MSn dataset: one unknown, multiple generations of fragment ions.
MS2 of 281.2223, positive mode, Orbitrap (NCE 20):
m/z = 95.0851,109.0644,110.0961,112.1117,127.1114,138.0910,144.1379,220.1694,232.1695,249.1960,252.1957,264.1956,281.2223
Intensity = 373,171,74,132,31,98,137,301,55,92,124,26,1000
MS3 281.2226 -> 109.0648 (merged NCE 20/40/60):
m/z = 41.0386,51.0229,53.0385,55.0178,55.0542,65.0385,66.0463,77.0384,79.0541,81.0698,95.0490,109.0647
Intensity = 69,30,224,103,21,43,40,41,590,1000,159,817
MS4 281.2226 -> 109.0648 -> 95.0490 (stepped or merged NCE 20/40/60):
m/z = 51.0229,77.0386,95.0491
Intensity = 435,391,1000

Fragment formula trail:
C16H29N2O2+ -(C9H20N2O)-> C7H9O+ -(CH2)-> C6H7O+
Q: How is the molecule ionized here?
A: [M+H]+
Q: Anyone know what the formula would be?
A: C16H28N2O2
Q: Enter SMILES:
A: COC1CCC(CNC(=O)C2NCC23CCCC3)CC1
